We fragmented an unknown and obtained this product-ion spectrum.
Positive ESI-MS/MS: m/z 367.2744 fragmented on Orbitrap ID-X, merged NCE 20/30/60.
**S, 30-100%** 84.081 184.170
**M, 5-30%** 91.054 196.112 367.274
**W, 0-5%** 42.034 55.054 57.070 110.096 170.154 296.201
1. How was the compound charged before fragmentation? [M+H]+
2. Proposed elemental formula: C24H34N2O
3. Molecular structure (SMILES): CC(C)COCC(CN(Cc1ccccc1)c1ccccc1)N1CCCC1
4. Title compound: bepridil
